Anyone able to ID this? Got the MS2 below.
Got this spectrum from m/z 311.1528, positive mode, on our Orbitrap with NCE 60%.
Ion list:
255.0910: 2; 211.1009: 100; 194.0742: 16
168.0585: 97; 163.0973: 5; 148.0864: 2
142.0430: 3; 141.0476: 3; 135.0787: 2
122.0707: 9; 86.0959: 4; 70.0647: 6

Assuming [M+H]+, subtracting the adduct gives 311.1528 - 1.0073 = 310.1455 Da for the neutral.
How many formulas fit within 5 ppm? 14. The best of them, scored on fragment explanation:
C11H20F2N4O4 +0.8 ppm, 91%
C14H22N4O2S -2.7 ppm, 99%
C15H28Cl2O2 -3.6 ppm, 41%
Taking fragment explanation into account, C14H22N4O2S ranks highest (-2.7 ppm; RDBE 6).
Interpretation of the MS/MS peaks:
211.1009 C9H15N4S+, loss of C5H8O2 (Boc group as isobutene + CO2)
194.0742 C9H12N3S+, loss of C5H11NO2
168.0585 C7H10N3S+, loss of C7H13NO2
163.0973 C8H11N4+, loss of C6H12O2S
122.0707 C6H8N3+, loss of C8H15NO2S
86.0959 C5H12N+, loss of C9H11N3O2S
70.0647 C4H8N+, loss of C10H15N3O2S
Product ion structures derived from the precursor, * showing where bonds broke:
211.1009 *N1CCN(c2ccnc(SC)n2)CC1
194.0742 *CCN(CC*)c1ccnc(SC)n1
163.0973 *c1nccc(N2CCN(*)CC2)n1
Match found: C14H22N4O2S / CSc1nccc(N2CCN(C(=O)OC(C)(C)C)CC2)n1
Exact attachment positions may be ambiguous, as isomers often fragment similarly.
